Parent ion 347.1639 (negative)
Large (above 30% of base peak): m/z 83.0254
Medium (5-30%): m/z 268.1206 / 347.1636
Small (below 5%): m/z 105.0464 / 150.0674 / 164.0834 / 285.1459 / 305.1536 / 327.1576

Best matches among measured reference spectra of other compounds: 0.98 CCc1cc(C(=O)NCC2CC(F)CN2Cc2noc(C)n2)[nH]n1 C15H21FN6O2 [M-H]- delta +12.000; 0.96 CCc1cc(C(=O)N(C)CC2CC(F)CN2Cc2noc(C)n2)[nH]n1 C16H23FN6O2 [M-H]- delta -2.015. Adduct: [M-H]-. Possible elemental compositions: C16H21FN6O2 (+0.5 ppm), C17H25N4O2P (-1.0 ppm), C20H25FO4 (-7.2 ppm); 52 CHNOPSFCl formulas within 10 ppm. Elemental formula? C16H21FN6O2. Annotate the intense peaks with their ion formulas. 285.1459 C14H17N6O-; 150.0674 C7H8N3O-; 83.0254 C3H3N2O-. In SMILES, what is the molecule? Cc1nc(CN2CC(F)CC2CNC(=O)c2n[nH]c3c2CCC3)no1. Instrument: Bruker timsTOF Pro 2. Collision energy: stepped 20/40/60 eV. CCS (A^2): 194.0.
